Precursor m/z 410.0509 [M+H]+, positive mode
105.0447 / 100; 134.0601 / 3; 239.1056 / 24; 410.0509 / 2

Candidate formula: C20H16BrN3O2. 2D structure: O=C(NN=Cc1ccncc1)c1ccc(COc2ccccc2Br)cc1. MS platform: Orbitrap ID-X. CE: NCE 30%.
